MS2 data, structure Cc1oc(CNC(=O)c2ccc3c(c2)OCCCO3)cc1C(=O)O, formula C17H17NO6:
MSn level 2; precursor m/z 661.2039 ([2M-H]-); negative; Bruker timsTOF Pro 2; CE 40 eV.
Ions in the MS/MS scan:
m/z 192.066 | 0.05 C10H10NO3- / 213.042 | 0.13 / 227.058 | 0.02 / 286.108 | 0.34 C16H16NO4- / 330.098 | 1.00 C17H16NO6-.
